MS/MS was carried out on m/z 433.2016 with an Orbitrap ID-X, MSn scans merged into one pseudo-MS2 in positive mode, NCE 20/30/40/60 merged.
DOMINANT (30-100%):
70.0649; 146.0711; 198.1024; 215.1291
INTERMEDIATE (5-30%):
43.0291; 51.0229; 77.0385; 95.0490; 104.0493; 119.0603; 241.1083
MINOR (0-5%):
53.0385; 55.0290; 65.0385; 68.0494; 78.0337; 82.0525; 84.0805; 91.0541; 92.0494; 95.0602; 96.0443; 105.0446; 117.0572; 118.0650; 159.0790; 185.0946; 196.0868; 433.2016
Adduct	[M+H]+
Formula	C20H28N6O3S
Smiles	c1ccccc1-c1n[nH]c(C2CCCN2C(=O)NC2CCN(S(=O)(=O)CC)CC2)n1
